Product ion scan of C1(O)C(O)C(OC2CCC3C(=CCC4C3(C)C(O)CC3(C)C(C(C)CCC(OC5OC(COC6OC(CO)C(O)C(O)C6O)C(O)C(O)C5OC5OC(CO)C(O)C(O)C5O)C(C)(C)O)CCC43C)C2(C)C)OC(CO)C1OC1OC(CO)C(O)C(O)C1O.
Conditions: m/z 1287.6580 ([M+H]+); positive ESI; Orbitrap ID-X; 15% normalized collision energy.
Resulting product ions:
moderate, 5 to 30%: 441.373, 423.362, 459.384, 487.167 [C18H31O15+], 145.049, 163.060 [C6H11O5+], 603.425, 289.092 [C12H17O8+]. intense, over 30%: 325.113 [C12H21O10+].
